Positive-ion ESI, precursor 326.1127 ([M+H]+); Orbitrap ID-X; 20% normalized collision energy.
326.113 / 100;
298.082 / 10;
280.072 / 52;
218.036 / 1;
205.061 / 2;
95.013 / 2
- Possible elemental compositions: C9H19N5O6S (-0.6 ppm), C18H16FN3S (+1.6 ppm), C9H20Cl2F3N5 (+2.0 ppm), C17H15N3O4 (-2.6 ppm), C10H20FN5O2S2 (+3.6 ppm); 29 CHNOPSFCl formulas within 5 ppm
- Suggest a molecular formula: C17H15N3O4
- Precursor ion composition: C17H16N3O4+
- What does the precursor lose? C2H4 (ethylene) to 298.082, C2H6O (ethanol) to 280.072
- Substructures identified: ester; amide; benzene ring; furan; pyrazole
- Structure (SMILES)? C(C)OC(=O)c1cnn(-c2ccccc2)c1NC(=O)c1ccco1
- Give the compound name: ethyl 5-(2-furoylamino)-1-phenyl-1H-pyrazole-4-carboxylate
